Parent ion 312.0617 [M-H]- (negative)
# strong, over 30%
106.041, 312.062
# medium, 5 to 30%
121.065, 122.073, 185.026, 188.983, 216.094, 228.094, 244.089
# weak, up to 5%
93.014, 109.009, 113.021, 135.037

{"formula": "C13H13F2N3O2S", "fragments": "188.983 C7H3F2O2S-; 122.073 C6H8N3-; 106.041 C5H4N3-", "name": "1-(2,4-difluorophenyl)-N-(4,6-dimethylpyrimidin-2-yl)methanesulfonamide", "smiles": "Cc1cc(C)nc(NS(=O)(=O)Cc2ccc(F)cc2F)n1", "instrument": "Bruker timsTOF Pro 2", "collision_energy": "20/40/60 eV combined", "ccs": "168.1"}
